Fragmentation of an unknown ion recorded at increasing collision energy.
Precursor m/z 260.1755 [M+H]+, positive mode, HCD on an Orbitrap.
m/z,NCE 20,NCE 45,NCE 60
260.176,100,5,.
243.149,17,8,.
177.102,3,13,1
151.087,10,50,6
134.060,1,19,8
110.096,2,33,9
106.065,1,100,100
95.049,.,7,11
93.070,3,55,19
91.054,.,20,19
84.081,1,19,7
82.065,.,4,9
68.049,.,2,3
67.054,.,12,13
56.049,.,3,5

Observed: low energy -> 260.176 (C15H22N3O+) base peak; high energy -> 106.065 (C7H8N+) base peak.
Fragments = 243.149 C15H19N2O+; 177.102 C10H13N2O+; 151.087 C8H11N2O+; 134.060 C8H8NO+; 110.096 C7H12N+; 106.065 C7H8N+; 95.049 C6H7O+; 93.070 C7H9+
Formula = C15H21N3O
Smiles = O=C(CCc1ccncc1)NC1CC2CCC(C1)N2
